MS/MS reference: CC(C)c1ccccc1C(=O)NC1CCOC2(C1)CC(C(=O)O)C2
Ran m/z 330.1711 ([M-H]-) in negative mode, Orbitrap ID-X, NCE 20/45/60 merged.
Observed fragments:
330.170 = 100 = C19H24NO4- | 256.170 = 6 = C17H22NO-
216.058 = 5 | 202.042 = 6
188.108 = 6 = C12H14NO- | 162.092 = 18 = C10H12NO-
41.998 = 28 = CNO-
